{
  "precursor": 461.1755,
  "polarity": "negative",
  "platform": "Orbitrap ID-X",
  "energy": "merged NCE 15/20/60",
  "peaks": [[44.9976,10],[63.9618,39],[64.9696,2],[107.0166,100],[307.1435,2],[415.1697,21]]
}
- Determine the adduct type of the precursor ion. [M+HCOO]-
- Chemical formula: C22H28N2O4S
- Predicted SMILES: CCCS(=O)(=O)N1CCCc2cc(NC(=O)Cc3ccc(OCC)cc3)ccc21
- Proposed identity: 2-(4-ethoxyphenyl)-N-[1-(propane-1-sulfonyl)-1,2,3,4-tetrahydroquinolin-6-yl]acetamide
